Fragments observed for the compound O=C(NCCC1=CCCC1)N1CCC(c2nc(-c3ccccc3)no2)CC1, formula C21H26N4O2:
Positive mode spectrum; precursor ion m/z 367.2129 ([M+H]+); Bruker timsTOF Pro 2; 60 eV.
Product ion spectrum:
77.0394 (24)(C6H5+) 82.0658 (4)(C5H8N+) 84.0814 (13)(C5H10N+) 94.0657 (7)(C6H8N+) 110.0607 (6)(C6H8NO+) 112.0762 (6)(C6H10NO+) 119.0615 (4)(C7H7N2+) 145.0407 (100)(C8H5N2O+)
CCS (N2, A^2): 186.5
